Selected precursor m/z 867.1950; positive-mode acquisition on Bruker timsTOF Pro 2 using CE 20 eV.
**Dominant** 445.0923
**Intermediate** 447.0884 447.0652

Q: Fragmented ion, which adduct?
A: [2M+Na]+
Q: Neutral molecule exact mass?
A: 422.1025
Q: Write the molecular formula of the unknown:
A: C18H20Cl2N6O2
Q: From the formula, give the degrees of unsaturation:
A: 11
